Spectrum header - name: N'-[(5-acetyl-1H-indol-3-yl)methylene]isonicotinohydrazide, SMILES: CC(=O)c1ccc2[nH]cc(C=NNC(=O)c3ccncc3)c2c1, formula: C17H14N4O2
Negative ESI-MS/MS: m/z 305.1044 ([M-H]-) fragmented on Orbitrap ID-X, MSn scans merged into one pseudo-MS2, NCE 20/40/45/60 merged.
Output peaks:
41.998	9
64.019	5
112.019	4
114.035	4
115.030	6
115.043	21
116.038	4
116.051	4
139.030	31
140.038	73
141.046	14
142.054	22
158.061	34
183.056	100
185.072	42
305.103	51
